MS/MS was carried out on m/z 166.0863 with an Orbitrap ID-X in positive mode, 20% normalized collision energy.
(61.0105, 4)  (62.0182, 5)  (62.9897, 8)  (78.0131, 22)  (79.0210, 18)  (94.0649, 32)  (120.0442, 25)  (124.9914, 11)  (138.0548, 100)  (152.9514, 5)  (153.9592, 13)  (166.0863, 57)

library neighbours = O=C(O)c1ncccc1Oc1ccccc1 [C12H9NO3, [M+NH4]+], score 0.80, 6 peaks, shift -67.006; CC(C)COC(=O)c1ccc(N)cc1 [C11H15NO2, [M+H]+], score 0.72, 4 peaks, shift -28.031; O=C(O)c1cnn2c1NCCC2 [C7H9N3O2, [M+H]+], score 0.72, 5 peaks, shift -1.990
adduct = [M+H]+
formula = C9H11NO2
fragments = 138.0548 C7H8NO2+, 120.0442 C7H6NO+, 94.0649 C6H8N+
smiles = CCOC(=O)c1ccc(N)cc1
name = benzocaine
